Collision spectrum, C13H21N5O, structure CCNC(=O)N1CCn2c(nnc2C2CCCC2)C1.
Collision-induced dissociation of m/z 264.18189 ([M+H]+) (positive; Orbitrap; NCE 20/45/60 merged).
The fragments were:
264.18160 = 999, 193.14475 = 516, 168.11317 = 174, 56.04943 = 143, 96.08068 = 143, 44.04950 = 116, 150.10257 = 95, 69.06977 = 63, 219.12417 = 57, 138.10259 = 54, 191.12919 = 44, 109.06340 = 38
